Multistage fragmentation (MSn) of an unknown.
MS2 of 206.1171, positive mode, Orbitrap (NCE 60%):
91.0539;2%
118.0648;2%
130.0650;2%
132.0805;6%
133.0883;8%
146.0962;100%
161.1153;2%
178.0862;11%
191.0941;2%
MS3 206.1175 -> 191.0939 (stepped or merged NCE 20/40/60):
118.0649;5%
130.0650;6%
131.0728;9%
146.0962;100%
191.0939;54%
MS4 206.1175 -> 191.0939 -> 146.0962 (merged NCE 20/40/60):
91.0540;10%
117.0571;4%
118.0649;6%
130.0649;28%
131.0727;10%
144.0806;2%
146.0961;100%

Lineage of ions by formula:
C12H16NO2+ -(CH3)-> C11H13NO2+ -(CHO2)-> C10H12N+
So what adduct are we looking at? [M+H]+
Molecular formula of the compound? C12H15NO2
SMILES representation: CN1CCCc2cc(CC(=O)O)ccc21
